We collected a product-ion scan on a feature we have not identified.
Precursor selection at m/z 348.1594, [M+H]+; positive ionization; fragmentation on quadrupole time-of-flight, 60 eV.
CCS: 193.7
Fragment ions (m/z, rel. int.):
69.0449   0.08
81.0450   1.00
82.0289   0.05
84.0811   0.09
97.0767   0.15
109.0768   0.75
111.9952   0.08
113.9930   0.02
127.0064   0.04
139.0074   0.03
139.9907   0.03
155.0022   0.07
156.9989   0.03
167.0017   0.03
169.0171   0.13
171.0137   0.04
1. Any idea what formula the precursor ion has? C17H23ClN5O+
2. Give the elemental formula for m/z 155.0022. C6H4ClN2O+
3. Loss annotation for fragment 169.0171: C10H17N3
4. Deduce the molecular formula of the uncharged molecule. C17H22ClN5O
5. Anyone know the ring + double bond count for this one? 9
6. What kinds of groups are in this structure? amide; aniline nitrogen; pyridine; piperidine; pyrazole; aryl chloride
7. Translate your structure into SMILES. CCn1cc(CNc2ncc(C(=O)N3CCCCC3)cc2Cl)cn1
